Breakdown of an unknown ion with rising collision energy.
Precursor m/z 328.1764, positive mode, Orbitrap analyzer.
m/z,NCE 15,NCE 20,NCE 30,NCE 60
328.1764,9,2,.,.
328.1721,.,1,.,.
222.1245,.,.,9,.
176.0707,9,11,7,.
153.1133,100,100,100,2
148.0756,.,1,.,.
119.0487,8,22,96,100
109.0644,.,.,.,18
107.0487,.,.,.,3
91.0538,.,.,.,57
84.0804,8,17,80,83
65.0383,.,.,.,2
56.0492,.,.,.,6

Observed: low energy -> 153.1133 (C7H13N4+) base peak; high energy -> 119.0487 (C8H7O+) base peak.
Adduct: [M+H]+
Formula: C17H21N5O2
Smiles: C1CCC(n2cncn2)CN1C(=O)CNC(=O)c1ccccc1C
